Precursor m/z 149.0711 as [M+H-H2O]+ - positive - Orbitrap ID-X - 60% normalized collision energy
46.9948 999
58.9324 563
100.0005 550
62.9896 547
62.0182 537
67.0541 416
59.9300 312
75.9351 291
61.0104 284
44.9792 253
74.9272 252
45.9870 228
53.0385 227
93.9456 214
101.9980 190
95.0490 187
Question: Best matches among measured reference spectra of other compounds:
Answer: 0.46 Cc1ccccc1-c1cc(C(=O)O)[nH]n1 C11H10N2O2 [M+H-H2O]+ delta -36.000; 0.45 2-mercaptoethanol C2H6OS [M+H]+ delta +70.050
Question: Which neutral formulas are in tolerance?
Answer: C8H10N2O2 (+1.0 ppm)
Question: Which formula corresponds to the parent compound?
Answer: C8H10N2O2
Question: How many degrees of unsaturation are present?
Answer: 5
Question: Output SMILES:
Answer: [nH]1nc(C(=O)O)c2c1CCCC2
